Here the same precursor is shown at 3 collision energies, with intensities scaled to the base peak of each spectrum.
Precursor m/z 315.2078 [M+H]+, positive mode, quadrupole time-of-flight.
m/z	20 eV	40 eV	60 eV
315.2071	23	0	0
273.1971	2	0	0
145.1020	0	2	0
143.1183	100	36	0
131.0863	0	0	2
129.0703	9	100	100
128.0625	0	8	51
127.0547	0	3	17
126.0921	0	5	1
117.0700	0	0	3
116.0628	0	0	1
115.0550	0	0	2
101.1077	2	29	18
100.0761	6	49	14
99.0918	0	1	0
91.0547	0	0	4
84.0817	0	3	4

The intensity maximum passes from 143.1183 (C7H15N2O+) at low energy to 129.0703 (C10H9+) at high energy.
{"formula": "C19H26N2O2", "smiles": "CC(=O)N1CCCN(C(=O)CC2CCc3ccccc3C2)CC1"}
